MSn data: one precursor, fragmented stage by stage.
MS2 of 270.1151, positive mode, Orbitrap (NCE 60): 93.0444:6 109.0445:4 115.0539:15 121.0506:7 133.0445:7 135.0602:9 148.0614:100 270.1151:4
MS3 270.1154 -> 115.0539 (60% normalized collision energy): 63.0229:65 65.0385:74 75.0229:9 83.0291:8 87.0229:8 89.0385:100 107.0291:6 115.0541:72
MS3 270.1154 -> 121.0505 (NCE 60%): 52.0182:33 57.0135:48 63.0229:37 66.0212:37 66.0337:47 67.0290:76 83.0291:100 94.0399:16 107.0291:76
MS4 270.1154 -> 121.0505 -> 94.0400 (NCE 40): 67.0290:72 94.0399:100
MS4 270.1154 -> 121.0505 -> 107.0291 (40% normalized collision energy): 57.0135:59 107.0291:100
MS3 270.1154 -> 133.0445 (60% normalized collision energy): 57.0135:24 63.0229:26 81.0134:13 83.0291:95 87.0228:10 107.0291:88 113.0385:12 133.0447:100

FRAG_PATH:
C14H13FN5+ -(C5H6FN5)-> C9H7+
C14H13FN5+ -(C9H8FN)-> C5H5N4+ -(CHN)-> C4H4N3+
C14H13FN5+ -(C5H7N5)-> C9H6F+
1. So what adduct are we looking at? [M+H]+
2. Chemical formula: C14H12FN5
3. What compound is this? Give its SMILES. c12cn[nH]c1ncnc2N1CCc2cccc(F)c2C1
4. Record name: 8-fluoro-2-{1H-pyrazolo[3,4-d]pyrimidin-4-yl}-1,2,3,4-tetrahydroisoquinoline
